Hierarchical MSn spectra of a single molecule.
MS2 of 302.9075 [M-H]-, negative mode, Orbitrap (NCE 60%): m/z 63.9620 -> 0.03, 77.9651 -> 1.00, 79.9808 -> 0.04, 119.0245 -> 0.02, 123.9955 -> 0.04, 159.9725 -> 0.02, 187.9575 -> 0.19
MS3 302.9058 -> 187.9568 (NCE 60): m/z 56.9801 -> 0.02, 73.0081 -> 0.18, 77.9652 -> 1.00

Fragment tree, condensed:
C6H5Cl2N2O4S2- -(ClH2NO2S)-> C6H3ClNO2S-
FORMULA: C6H6Cl2N2O4S2
SMILES: NS(=O)(=O)c1cc(Cl)c(Cl)c(S(N)(=O)=O)c1
NAME: dichlorphenamide
